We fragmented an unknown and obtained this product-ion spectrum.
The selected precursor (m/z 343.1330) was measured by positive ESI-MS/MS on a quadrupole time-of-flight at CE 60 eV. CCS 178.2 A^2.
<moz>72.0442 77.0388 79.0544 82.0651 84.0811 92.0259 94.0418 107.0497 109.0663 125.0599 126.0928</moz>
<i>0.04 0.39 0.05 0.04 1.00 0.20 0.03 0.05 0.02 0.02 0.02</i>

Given [M+H]+, one obtains M = 343.1330 - 1.0073 = 342.1257 Da.
Formula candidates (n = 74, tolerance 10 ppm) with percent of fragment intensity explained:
C13H16F2N6O3 +1.5 ppm, 100%
C16H18N6OS -1.6 ppm, 100%
C15H22N2O5S +2.3 ppm, 100%
Both C15H22N2O5S and C13H16F2N6O3 account for the product ions equally. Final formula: C15H22N2O5S (+2.3 ppm, RDBE 6).
Proposed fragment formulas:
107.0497 C7H7O+, loss of C8H16N2O4S
92.0259 C6H4O+, loss of C9H19N2O4S
84.0811 C5H10N+, loss of C10H13NO5S; tetrahydropyridinium (piperidine type)
82.0651 C5H8N+, loss of C10H15NO5S
79.0544 C6H7+, loss of C9H16N2O5S
77.0388 C6H5+, loss of C9H18N2O5S; phenyl
72.0442 C3H6NO+, loss of C12H17NO4S
Annotated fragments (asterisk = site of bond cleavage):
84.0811 *C1CCN(*)CC1
82.0651 *C1CCN(*)CC1
Formula C15H22N2O5S - structure COc1ccc(OC)c(S(=O)(=O)NC2CCN(C(C)=O)CC2)c1.
